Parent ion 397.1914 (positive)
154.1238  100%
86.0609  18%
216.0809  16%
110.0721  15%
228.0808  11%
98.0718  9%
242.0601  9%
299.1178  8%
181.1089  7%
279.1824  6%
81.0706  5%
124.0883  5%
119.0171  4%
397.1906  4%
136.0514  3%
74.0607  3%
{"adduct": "[M+H]+", "formula": "C18H28N4O4S", "smiles": "Cc1cc(NC(=O)CN2CCOCC3(CCC3)C2)n(C2CCS(=O)(=O)C2)n1", "name": "N-[1-(1,1-dioxo-1lambda6-thiolan-3-yl)-3-methyl-1H-pyrazol-5-yl]-2-{6-oxa-9-azaspiro[3.6]decan-9-yl}acetamide", "instrument": "Bruker timsTOF Pro 2", "collision_energy": "40 eV", "ccs": "196.1"}
